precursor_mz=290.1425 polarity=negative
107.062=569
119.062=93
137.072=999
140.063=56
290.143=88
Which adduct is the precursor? [M-H]-
Mass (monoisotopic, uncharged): 291.1495
Give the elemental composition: C14H18FN5O
Assign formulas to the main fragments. 140.063 C6H7FN3-; 137.072 C7H9N2O-; 119.062 C7H7N2-; 107.062 C6H7N2-
Molecule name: 6-ethyl-5-fluoro-N-{[(2R,3S)-2-(1H-imidazol-2-yl)oxolan-3-yl]methyl}pyrimidin-4-amine
Q: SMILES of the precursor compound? c1(NCC2CCOC2c2ncc[nH]2)ncnc(CC)c1F
Which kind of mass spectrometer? Bruker timsTOF Pro 2
Which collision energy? 20 eV
Collision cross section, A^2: 169.1
